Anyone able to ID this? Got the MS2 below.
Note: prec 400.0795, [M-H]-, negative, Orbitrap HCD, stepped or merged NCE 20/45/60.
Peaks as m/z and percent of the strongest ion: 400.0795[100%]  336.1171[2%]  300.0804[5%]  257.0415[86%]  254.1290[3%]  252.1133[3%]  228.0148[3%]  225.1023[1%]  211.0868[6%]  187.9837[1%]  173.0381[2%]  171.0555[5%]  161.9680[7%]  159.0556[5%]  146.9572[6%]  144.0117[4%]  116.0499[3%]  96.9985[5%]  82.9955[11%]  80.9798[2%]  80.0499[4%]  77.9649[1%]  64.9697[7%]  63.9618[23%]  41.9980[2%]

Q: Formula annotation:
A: C19H19N3O3S2
Q: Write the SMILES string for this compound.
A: O=C(c1ccc2cc[nH]c2c1)N1CC2CC1CC2NS(=O)(=O)c1cccs1
